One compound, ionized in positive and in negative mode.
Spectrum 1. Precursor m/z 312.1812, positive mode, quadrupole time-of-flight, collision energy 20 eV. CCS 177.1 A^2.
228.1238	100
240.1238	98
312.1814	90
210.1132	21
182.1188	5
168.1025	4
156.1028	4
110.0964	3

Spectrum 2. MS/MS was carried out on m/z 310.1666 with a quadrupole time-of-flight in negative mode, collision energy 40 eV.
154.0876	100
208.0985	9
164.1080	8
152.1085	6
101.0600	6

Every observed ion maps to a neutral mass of 311.1739 from 312.1812 as [M+H]+, 311.1739 from 310.1666 as [M-H]-.
Give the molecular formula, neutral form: C16H25NO5. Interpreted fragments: from the [M+H]+ precursor, 240.1238 C12H18NO4+, 228.1238 C11H18NO4+, 210.1132 C11H16NO3+, 182.1188 C10H16NO2+, 168.1025 C9H14NO2+. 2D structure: O=C(CCOC1CCOCC1)N1CC2CCCC2(C(=O)O)C1. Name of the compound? (3aS,6aR)-2-[3-(oxan-4-yloxy)propanoyl]-octahydrocyclopenta[c]pyrrole-3a-carboxylic acid.
